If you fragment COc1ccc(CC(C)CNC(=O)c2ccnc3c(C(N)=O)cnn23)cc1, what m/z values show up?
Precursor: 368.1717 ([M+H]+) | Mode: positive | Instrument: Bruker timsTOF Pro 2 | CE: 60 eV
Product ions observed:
intense, above 30% of base peak: 146.035 118.040. moderate, 5-30%: 91.029 66.034 121.066. faint, below 5%: 119.025 64.018 79.029.
Ion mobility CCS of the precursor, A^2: 178.3
